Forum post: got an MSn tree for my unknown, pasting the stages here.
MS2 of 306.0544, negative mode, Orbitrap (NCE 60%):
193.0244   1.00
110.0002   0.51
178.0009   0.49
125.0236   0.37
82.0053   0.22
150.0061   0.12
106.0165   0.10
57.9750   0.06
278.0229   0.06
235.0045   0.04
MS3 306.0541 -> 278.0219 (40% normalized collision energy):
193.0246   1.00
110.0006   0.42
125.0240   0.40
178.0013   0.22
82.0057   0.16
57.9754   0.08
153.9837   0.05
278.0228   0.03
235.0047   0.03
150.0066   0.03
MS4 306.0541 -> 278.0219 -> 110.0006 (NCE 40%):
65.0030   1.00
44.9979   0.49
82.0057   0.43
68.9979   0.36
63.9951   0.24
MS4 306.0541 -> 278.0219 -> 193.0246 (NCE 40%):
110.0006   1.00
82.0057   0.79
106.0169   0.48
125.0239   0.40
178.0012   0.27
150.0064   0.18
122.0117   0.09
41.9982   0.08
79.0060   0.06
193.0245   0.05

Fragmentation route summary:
C13H12N3O4S- -(C2H4)-> C11H8N3O4S- -(C6H6N3OS)-> C5H2O3-
Adduct: [M-H]-
Formula: C13H13N3O4S
Smiles: COc1coc(C(=O)Nc2nnc(C3CCC3)s2)cc1=O
